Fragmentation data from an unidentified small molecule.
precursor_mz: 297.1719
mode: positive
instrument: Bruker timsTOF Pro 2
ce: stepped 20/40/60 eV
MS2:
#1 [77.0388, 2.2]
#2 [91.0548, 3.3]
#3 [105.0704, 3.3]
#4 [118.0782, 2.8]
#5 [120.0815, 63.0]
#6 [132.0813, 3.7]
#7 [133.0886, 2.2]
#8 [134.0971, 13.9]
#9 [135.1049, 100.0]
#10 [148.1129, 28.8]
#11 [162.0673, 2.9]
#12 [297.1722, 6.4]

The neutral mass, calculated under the [M+H]+ assumption, is 297.1719 - 1.0073 = 296.1646 Da.
formula_candidates=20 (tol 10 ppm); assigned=C17H20N4O; error=+3.1 ppm; rdbe=10
Proposed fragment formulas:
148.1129 C10H14N+, loss of C7H7N3O
135.1049 C9H13N+, loss of C8H8N3O
134.0971 C9H12N+, loss of C8H9N3O
132.0813 C9H10N+, loss of C8H11N3O
120.0815 C8H10N+, loss of C9H11N3O
105.0704 C8H9+, loss of C9H12N4O
91.0548 C7H7+, loss of C10H14N4O
Cleaved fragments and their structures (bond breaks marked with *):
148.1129 *CN(C)c1cc(C)ccc1C
135.1049 *N(C)c1cc(C)ccc1C
134.0971 *N(C)c1cc(C)ccc1C
132.0813 *N(C)c1cc(C)ccc1C
Annotation: Cc1ccc(C)c(N(C)Cc2cc(-c3cnn(C)c3)no2)c1, C17H20N4O
